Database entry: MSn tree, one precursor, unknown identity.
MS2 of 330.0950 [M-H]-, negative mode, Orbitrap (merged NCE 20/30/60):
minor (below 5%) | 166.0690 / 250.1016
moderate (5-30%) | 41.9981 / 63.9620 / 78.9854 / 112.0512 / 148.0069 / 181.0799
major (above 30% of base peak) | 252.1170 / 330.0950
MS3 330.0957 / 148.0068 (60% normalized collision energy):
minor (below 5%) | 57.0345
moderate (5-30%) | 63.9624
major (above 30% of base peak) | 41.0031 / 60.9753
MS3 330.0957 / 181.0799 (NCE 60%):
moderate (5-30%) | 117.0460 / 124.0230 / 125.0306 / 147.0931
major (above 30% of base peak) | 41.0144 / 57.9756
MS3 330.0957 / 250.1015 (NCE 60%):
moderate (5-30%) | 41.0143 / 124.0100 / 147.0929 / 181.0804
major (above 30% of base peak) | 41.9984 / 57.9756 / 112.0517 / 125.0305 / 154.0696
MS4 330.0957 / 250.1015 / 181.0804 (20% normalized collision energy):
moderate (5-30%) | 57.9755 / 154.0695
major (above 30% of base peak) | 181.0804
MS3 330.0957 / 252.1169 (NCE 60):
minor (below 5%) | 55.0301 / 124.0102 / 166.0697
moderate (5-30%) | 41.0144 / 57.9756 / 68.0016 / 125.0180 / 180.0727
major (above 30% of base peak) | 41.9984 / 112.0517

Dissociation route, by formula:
C13H20N3O3S2-, minus C9H14N2S gives C4H6NO3S-
C13H20N3O3S2-, minus C4H7NO3S gives C9H13N2S-
C13H20N3O3S2-, minus CH4O2S gives C12H16N3OS-, minus C3H3NO gives C9H13N2S-
C13H20N3O3S2-, minus CH2O2S gives C12H18N3OS-
Formula: C13H21N3O3S2
Smiles: CCC1CCc2nc(NC(=O)CN(C)S(C)(=O)=O)sc2C1
